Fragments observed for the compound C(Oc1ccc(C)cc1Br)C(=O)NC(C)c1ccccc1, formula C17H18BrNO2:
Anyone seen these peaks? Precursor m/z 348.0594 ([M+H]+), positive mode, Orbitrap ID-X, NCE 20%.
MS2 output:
intense (above 30% of base peak): 105.0697 [C8H9+] 198.9752 [C8H8BrO+] 243.9967 [C9H11BrNO2+] | moderate (5-30%): 105.0334 [C7H5O+] 148.0755 [C9H10NO+] 278.9905 348.0569 | faint (below 5%): 44.0495 [C2H6N+]
